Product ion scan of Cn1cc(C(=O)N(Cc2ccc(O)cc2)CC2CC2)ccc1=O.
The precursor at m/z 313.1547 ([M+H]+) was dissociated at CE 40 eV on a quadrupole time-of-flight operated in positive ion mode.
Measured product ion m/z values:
{77.0397, 4},{84.0454, 7},{95.0134, 6},{107.0499, 62},{109.0528, 14},{110.0605, 18},{122.0608, 10},{136.0396, 21},{138.0554, 100},{147.0810, 7},{153.0664, 44},{164.0587, 12},{165.0664, 14},{176.1080, 5},{177.0656, 6},{205.0977, 16},{207.1135, 37},{259.1094, 4},{313.1559, 4}
CCS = 177.5
